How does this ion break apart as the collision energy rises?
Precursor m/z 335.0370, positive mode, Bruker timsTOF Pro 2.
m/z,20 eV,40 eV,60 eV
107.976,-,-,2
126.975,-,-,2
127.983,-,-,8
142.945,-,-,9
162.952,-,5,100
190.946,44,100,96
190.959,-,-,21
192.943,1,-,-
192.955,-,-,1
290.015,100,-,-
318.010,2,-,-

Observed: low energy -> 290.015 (C12H11Cl2FNO2+) base peak; high energy -> 162.952 (C6H2Cl2F+) base peak.
Q: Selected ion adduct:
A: [M+H]+
Q: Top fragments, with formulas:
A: 290.015 C12H11Cl2FNO2+; 190.946 C7H2Cl2FO+; 162.952 C6H2Cl2F+
Q: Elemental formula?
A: C13H13Cl2FN2O3
Q: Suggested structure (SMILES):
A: COC1CC(C(N)=O)N(C(=O)c2cc(F)c(Cl)cc2Cl)C1
